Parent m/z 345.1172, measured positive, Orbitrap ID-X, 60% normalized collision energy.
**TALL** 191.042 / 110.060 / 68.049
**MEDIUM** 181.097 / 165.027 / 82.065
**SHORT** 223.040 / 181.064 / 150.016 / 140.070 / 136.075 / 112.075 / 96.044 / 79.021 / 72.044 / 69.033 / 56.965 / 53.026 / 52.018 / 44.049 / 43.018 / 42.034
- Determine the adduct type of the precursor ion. [M+H]+
- what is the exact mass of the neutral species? 344.1096
- Determine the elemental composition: C14H15F3N4O3
- Can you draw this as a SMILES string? Cc1noc(C)c1CC(=O)NCCn1nc(C(F)(F)F)ccc1=O
